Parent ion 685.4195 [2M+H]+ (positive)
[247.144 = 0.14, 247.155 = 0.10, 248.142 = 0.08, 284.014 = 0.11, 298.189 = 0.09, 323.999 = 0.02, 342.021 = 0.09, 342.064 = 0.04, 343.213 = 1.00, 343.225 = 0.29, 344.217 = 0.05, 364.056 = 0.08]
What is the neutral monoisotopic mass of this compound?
342.2056
Molecular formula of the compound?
C19H26N4O2
Write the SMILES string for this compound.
COc1ccc2c(c1)CCCN(C(=O)NC(C)c1cnn(C)c1C)C2
MS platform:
Bruker timsTOF Pro 2
Which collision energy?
20 eV
Collision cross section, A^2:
244.1
